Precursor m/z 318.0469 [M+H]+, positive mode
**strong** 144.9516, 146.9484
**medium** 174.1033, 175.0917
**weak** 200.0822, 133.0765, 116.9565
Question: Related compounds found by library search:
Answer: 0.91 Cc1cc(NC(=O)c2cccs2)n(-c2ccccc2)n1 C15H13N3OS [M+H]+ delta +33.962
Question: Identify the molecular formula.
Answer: C15H12ClN3OS
Question: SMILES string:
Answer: Cc1cc(NC(=O)c2sccc2Cl)n(-c2ccccc2)n1
Question: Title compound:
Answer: 3-chloro-N-(3-methyl-1-phenyl-1H-pyrazol-5-yl)thiophene-2-carboxamide
Question: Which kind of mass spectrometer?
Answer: Bruker timsTOF Pro 2
Question: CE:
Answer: 40 eV
Question: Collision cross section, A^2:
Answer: 167.7
